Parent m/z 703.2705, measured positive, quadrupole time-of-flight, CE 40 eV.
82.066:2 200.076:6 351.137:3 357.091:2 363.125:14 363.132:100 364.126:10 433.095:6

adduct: [2M+Na]+
formula: C17H19F3N2O2
smiles: Cc1ccccc1C1(C(=O)N2CC(C(N)=O)C(C(F)(F)F)C2)CC1
